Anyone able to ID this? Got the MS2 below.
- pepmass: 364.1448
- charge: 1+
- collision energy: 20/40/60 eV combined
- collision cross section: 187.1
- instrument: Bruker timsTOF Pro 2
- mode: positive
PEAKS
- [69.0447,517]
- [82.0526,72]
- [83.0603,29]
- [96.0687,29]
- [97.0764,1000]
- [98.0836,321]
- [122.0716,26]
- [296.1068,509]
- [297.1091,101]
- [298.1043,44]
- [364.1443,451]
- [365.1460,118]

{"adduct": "[M+H]+", "formula": "C16H21N5O3S", "smiles": "CNC(=O)c1ccc(S(=O)(=O)N2CCN(C)C(c3ncc[nH]3)C2)cc1"}
